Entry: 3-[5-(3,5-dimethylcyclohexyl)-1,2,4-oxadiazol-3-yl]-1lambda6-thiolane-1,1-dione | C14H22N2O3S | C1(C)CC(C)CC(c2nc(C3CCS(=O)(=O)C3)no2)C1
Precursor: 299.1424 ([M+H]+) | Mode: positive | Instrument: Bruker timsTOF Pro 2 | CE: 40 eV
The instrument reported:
111.1177  1.00 <C8H15+>;
299.1427  0.94 <C14H23N2O3S+>;
69.0707  0.43 <C5H9+>;
207.1492  0.33 <C12H19N2O+>;
119.0161  0.10 <C4H7O2S+>;
233.1655  0.07 <C14H21N2O+>;
95.0613  0.07 <C5H7N2+>;
97.0762  0.03 <C5H9N2+>
